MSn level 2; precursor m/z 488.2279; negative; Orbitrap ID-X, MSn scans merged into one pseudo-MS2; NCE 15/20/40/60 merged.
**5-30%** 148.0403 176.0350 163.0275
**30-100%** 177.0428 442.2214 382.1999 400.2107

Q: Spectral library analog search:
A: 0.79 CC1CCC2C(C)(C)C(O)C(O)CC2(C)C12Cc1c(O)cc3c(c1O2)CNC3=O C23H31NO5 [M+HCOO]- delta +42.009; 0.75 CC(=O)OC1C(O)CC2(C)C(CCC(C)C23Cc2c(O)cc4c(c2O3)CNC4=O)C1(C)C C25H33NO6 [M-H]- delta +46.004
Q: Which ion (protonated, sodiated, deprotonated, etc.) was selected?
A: [M+HCOO]-
Q: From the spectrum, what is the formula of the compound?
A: C25H33NO6
Q: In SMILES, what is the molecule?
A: CC(=O)OC1CC2(C)C(CCC(C)C23Cc2c(O)cc4c(c2O3)CNC4=O)C(C)(C)C1O
Q: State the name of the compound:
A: Stachyin A
